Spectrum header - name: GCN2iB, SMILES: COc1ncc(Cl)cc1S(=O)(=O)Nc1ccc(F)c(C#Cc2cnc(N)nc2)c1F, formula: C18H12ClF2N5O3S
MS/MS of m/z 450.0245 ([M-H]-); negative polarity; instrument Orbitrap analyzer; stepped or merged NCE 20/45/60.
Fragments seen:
strong (>30%): 450.0225 245.0637
medium (5-30%): 351.0314
weak (<5%): 204.0438 354.0350 370.0299 142.9778 224.0500 50.0044 350.0237 366.0549 218.0531
